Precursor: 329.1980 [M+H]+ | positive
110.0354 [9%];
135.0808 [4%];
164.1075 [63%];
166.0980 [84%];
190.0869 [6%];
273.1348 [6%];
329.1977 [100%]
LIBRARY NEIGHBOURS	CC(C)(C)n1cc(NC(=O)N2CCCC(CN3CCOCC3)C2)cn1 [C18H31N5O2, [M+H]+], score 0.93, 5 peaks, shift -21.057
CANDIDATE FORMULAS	C11H24N10S (+0.3 ppm), C15H25FN4O3 (-1.1 ppm), C18H24N4O2 (+2.4 ppm); 30 CHNOPSFCl formulas within 10 ppm
FORMULA	C18H24N4O2
SMILES	COc1cccc2c1CCN(C(=O)Nc1cnn(CC(C)C)c1)C2
INSTRUMENT	Bruker timsTOF Pro 2
COLLISION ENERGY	20 eV
CCS	191.6
